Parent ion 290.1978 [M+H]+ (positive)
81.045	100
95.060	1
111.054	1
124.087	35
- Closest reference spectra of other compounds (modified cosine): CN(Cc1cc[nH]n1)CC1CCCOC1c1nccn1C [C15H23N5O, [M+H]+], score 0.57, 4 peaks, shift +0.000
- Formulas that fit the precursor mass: C15H23N5O (+0.9 ppm), C15H31NS2 (+2.5 ppm), C10H23F4N5 (+5.4 ppm), C14H28ClN3O (-5.4 ppm); 7 CHNOPSFCl formulas within 10 ppm
- Which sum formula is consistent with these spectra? C15H23N5O
- Assign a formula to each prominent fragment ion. 124.087 C6H10N3+, 81.045 C4H5N2+
- What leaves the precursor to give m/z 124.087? C9H14N2O
- Rings/DBs: 7
- Name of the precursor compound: methyl({[(2R,3S)-2-(1-methyl-1H-pyrazol-4-yl)oxan-3-yl]methyl})[(1H-pyrazol-3-yl)methyl]amine
- Identify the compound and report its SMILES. CN(Cc1cc[nH]n1)CC1CCCOC1c1cnn(C)c1
- Instrument: Bruker timsTOF Pro 2
- Collision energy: 40 eV
- Collision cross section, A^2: 164.3
